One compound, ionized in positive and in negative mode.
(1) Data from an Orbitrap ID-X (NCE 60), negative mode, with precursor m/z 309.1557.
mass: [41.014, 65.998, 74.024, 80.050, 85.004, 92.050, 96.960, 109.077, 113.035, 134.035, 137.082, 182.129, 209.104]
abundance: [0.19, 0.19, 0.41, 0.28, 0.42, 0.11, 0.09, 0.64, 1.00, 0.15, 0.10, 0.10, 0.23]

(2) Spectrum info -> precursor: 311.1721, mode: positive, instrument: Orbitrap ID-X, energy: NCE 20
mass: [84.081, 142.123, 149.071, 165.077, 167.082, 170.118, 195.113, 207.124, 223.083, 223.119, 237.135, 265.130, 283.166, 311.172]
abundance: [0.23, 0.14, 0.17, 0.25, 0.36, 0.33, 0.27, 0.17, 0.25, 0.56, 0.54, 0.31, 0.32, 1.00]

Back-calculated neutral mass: 310.1630 from 309.1557 as [M-H]-; 310.1648 from 311.1721 as [M+H]+.
FORMULA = C14H22N4O4
FRAGMENTS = from the [M+H]+ precursor, 265.130 C12H17N4O3+, 237.135 C11H17N4O2+, 223.119 C10H15N4O2+, 170.118 C9H16NO2+, 167.082 C8H11N2O2+
SMILES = CCCOCC(=O)N1CCCC1c1n[nH]nc1C(=O)OCC
